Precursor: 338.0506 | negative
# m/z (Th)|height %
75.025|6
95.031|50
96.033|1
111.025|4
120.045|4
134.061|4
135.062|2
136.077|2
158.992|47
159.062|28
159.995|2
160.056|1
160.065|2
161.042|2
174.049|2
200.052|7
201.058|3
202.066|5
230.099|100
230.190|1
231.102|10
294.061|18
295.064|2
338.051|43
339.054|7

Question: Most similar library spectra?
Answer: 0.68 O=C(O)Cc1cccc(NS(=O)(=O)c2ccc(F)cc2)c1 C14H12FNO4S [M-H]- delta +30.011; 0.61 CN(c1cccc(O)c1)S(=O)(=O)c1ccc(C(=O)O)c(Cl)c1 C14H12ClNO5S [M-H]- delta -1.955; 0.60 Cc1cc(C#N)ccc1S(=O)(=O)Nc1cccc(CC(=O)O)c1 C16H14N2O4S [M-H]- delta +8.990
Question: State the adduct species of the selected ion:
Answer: [M-H]-
Question: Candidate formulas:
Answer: C15H14FNO5S (+0.6 ppm), C9H15FN5O4PS (+3.6 ppm), C11H5F4N9 (-7.5 ppm), C12H16Cl2FN3O3 (+7.7 ppm), C19H14FNS2 (+8.0 ppm); 94 CHNOPSFCl formulas within 10 ppm
Question: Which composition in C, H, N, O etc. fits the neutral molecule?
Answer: C15H14FNO5S
Question: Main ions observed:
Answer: 294.061 C14H13FNO3S-; 158.992 C6H4FO2S-; 134.061 C8H8NO-; 111.025 C6H4FO-; 95.031 C6H4F-
Question: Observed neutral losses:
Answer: CO2 (carbon dioxide) to 294.061
Question: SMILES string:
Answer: CCN(c1cccc(O)c1)S(=O)(=O)c1cc(F)cc(C(=O)O)c1
Question: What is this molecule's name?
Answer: 3-[ethyl(3-hydroxyphenyl)sulfamoyl]-5-fluorobenzoic acid
Question: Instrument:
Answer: Bruker timsTOF Pro 2
Question: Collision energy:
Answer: stepped 20/40/60 eV
Question: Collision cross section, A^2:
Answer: 166.8
